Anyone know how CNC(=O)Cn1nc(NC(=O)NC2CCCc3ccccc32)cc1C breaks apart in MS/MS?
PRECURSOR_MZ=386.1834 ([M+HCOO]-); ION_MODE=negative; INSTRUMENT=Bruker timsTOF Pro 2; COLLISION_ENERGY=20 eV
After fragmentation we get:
m/z (Th) | int
---: | ---:
340.179 | 100
193.074 | 10
167.094 | 52
